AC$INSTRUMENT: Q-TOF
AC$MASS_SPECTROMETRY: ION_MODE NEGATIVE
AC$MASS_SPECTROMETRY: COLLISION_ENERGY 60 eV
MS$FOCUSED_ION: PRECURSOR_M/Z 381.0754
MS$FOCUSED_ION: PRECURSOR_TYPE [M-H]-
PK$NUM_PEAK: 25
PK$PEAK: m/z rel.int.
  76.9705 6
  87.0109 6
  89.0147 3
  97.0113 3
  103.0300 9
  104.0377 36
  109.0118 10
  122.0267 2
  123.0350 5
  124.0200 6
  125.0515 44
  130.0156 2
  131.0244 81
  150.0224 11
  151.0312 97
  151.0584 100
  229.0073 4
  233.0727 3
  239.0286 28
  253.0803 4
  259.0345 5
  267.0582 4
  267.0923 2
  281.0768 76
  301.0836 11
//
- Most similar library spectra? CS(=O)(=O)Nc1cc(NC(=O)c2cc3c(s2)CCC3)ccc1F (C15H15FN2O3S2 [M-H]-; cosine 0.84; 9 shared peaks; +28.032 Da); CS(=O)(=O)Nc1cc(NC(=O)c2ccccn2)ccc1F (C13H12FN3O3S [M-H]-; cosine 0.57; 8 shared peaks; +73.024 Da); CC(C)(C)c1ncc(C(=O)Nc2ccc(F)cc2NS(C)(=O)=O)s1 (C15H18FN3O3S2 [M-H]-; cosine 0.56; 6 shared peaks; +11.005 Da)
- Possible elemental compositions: C17H19FN2O3S2 (+1.5 ppm), C25H12F2O2 (+5.6 ppm), C16H18F4O4S (-9.2 ppm); 187 CHNOPSFCl formulas within 10 ppm
- Give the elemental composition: C17H19FN2O3S2
- Deduce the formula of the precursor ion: C17H18FN2O3S2-
- Fragment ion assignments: 151.0584 C9H11S-; 151.0312 C7H4FN2O-; 131.0244 C7H3N2O-
- Assigned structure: CC1CCc2sc(C(=O)Nc3ccc(F)c(NS(C)(=O)=O)c3)cc2C1
